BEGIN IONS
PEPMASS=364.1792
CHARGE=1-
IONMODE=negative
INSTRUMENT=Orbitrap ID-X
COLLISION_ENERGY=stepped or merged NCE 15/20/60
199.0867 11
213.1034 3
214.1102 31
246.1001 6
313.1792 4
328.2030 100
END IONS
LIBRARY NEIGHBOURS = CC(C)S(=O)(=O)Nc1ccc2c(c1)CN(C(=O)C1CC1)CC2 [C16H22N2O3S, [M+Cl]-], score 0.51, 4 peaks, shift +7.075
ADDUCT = [M+Cl]-
FORMULA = C19H27N3O2
PRECURSOR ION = C19H27ClN3O2-
NEUTRAL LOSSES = ClH (hydrogen chloride) to 328.2030
SMILES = CC1CN(Cc2c(C)[nH]c3ccc(N(C)C)cc3c2=O)CC(C)O1
